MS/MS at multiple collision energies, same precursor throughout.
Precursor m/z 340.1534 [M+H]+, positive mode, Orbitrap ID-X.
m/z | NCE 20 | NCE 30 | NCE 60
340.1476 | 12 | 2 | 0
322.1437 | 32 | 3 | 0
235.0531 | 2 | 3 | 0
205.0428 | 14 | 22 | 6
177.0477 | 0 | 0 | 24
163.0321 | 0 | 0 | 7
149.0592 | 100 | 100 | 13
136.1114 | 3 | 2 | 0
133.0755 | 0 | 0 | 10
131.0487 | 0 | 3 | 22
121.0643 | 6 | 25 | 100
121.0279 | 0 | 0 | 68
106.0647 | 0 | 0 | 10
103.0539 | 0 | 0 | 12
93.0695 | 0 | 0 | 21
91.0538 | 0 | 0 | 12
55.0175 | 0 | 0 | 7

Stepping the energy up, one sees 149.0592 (C9H9O2+) lose its lead to 121.0643 (C8H9O+).
{"formula": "C20H21NO4", "smiles": "CCOc1ccccc1C(=O)NCC(C)(O)c1cc2ccccc2o1", "name": "N-[2-(1-benzofuran-2-yl)-2-hydroxypropyl]-2-ethoxybenzamide"}
